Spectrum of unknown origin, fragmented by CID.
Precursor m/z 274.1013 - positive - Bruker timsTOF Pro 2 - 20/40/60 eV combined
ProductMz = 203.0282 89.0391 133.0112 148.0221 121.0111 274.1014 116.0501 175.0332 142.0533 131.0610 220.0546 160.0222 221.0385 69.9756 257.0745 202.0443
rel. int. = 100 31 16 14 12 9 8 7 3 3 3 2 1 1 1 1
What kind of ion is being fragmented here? [M+H]+
Assigned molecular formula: C14H15N3OS
Give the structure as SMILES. Nc1nc(C(=O)NCC2CC2)c(-c2ccccc2)s1
Chemical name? 2-amino-N-(cyclopropylmethyl)-5-phenyl-1,3-thiazole-4-carboxamide
